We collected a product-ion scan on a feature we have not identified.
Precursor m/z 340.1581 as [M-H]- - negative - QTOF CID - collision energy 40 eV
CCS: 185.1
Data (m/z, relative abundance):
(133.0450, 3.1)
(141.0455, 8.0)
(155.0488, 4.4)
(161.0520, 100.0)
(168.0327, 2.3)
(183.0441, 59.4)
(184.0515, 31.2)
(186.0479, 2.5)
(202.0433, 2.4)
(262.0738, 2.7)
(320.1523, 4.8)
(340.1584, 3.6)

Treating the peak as [M-H]- leaves a neutral of 340.1581 + 1.0073 = 341.1654 Da.
Candidate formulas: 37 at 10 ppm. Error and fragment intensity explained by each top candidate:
C18H20FN5O +0.6 ppm, 99%
C15H21F2N5O2 -2.8 ppm, 57%
C16H25FN3O2P -4.3 ppm, 59%
C13H23N7O2S +5.8 ppm, 55%
C12H27N3O6S +9.7 ppm, 79%
With C18H20FN5O, the peak at m/z 320.1523 becomes C18H18N5O-; with C12H27N3O6S it stays unassigned.
Top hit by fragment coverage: C18H20FN5O [+0.6 ppm, RDBE 11]
The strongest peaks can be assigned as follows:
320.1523 C18H18N5O-, loss of hydrogen fluoride (FH)
184.0515 C10H6N3O-, loss of C8H13FN2
183.0441 C10H5N3O-, loss of C8H14FN2
161.0520 C9H6FN2-, loss of C9H13N3O
141.0455 C9H5N2-, loss of C9H14FN3O
Parts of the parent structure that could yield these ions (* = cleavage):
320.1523 *c1ccccc1-c1n[nH]cc1C(=O)NC(C)c1cnn(C(C)C)c1
184.0515 *NC(=O)c1c[nH]nc1-c1ccccc1*
183.0441 *NC(=O)c1c[nH]nc1-c1ccccc1*
161.0520 *c1c[nH]nc1-c1ccccc1F
The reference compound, CC(NC(=O)c1c[nH]nc1-c1ccccc1F)c1cnn(C(C)C)c1, has the formula C18H20FN5O.
